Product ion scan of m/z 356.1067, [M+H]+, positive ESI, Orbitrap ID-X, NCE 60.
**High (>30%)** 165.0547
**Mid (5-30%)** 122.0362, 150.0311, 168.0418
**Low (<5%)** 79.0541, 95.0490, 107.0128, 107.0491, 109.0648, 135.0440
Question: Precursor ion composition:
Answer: C18H18N3O3S+
Question: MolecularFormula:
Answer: C18H17N3O3S
Question: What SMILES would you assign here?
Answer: c1ccc(OC)c(C(=O)Nc2nnc(-c3ccccc3C)s2)c1OC
Question: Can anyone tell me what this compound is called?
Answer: 2,6-dimethoxy-N-[5-(2-methylphenyl)-1,3,4-thiadiazol-2-yl]benzamide
